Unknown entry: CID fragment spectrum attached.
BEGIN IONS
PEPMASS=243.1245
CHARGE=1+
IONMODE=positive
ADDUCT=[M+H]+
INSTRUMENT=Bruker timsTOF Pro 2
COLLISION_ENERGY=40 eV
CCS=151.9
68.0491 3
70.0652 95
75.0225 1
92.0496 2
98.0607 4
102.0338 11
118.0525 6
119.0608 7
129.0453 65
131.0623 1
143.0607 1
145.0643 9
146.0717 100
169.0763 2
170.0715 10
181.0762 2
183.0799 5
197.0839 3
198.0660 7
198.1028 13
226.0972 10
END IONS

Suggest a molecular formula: C13H14N4O
Putative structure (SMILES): C1CCC(Nc2cnc3ccccc3n2)C(=O)N1
